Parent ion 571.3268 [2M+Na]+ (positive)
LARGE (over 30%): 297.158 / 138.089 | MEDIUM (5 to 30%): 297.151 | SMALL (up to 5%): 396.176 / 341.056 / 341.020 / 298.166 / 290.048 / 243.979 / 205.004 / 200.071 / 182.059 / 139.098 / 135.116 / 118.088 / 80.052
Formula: C16H22N2O2
Fragments: 297.158 C16H22N2NaO2+; 138.089 C6H13NNaO+
Groups: alcohol, urea, benzene ring
Smiles: N(C(=O)N(C)CC1(O)CCC1)C1Cc2ccccc2C1
Instrument: Bruker timsTOF Pro 2
Collision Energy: 60 eV
Ccs: 239.9
